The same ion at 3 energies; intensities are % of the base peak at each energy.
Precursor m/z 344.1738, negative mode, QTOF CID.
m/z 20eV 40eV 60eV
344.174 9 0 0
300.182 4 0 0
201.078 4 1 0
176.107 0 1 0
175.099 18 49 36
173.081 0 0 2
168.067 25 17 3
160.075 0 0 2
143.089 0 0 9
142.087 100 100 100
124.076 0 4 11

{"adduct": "[M-H]-", "formula": "C17H23N5O3", "smiles": "CC(C)c1nnc2ccc(NC(=O)NC3CCC(C(=O)O)CC3)cn12"}
